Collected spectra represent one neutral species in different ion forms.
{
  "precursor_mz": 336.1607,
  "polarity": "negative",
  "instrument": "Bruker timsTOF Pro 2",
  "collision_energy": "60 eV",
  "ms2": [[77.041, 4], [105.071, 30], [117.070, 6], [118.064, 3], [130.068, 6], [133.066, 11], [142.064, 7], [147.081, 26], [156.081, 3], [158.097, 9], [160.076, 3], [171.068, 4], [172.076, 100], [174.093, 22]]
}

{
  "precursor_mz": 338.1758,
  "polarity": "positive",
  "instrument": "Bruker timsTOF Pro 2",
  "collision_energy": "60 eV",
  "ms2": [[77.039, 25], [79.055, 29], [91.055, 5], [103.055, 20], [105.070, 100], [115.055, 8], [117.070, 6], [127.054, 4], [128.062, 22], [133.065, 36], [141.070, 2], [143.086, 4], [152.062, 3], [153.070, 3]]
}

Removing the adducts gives 337.1680 from 336.1607 as [M-H]-, 337.1685 from 338.1758 as [M+H]+.
- Molecular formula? C21H23NO3
- For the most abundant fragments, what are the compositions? from the [M-H]- precursor, 174.093 C11H12NO-; 172.076 C11H10NO-; 147.081 C10H11O-; 133.066 C9H9O-; 105.071 C8H9-
- Connectivity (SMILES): c1ccc(C2CCN(C(=O)c3ccc(C)c(C)c3)CC2)c(C(=O)O)c1
